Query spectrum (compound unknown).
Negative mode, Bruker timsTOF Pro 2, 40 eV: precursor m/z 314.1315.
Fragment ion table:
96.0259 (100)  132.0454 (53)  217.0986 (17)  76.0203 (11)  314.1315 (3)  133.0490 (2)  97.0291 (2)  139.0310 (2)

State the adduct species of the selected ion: [M-H]-. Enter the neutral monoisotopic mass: 315.1383. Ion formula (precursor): C17H17FN3O2-. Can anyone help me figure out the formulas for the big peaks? 217.0986 C12H13N2O2-; 132.0454 C8H6NO-; 96.0259 C5H3FN-. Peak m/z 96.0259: C5H3FN-. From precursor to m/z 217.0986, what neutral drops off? C5H4FN. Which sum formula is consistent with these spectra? C17H18FN3O2. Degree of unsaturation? 10. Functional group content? amide; benzene ring; pyridine; aryl fluoride. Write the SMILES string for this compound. Cc1ccc(NC(=O)c2cncc(F)c2)cc1C(=O)NC(C)C.
